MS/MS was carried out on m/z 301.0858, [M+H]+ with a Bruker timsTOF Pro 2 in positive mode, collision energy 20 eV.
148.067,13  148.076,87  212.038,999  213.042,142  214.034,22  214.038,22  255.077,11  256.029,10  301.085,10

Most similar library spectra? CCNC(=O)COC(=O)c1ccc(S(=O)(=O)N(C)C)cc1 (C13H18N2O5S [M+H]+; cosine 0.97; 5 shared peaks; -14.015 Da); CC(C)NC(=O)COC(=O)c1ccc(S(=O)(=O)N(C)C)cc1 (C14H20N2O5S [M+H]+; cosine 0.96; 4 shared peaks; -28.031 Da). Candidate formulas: C12H16N2O5S (+1.8 ppm), C15H12F4O2 (+3.9 ppm), C13H9FN6O2 (+4.7 ppm); 58 CHNOPSFCl formulas within 10 ppm. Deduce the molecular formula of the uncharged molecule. C12H16N2O5S. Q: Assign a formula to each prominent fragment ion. 212.038 C9H10NO3S+; 148.076 C9H10NO+. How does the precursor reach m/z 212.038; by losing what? C3H7NO2. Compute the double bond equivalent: 6. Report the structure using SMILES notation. CC(NC(=O)c1ccc(S(=O)(=O)N(C)C)cc1)C(=O)O. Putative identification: 2-{[4-(dimethylsulfamoyl)phenyl]formamido}propanoic acid.
